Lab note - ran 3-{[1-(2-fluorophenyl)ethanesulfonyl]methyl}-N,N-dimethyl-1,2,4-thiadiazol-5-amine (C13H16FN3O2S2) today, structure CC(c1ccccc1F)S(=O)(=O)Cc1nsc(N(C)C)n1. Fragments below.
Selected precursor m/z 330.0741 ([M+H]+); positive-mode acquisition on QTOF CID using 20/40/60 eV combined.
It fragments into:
mz        rel_int   annotation
-----------------------------
71.0605   5
77.0386   13        C6H5+
103.0545  42        C8H7+
104.0422  27
110.0715  3
123.0609  60        C8H8F+
143.0517  6         C7H11OS+
144.0595  100       C5H10N3S+
146.0553  5
159.0422  3
246.1066  6
266.1119  7
